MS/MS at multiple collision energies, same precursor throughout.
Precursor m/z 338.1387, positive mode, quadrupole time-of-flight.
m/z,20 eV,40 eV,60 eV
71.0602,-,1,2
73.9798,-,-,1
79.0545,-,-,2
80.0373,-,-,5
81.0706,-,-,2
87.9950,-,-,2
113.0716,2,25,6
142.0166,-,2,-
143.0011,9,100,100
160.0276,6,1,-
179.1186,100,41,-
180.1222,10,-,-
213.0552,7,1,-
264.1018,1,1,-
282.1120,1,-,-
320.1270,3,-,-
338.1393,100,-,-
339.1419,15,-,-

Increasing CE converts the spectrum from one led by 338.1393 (C15H21ClN5O2+) to one led by 143.0011 (C5H4ClN2O+).
Question: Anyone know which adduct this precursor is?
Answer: [M+H]+
Question: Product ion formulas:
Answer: 179.1186 C10H15N2O+; 143.0011 C5H4ClN2O+; 113.0716 C5H9N2O+
Question: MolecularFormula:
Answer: C15H20ClN5O2
Question: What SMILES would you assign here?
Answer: n1(C)cc(Cl)c(C(=O)NC2CCC(Cc3nnc(CC)o3)C2)n1
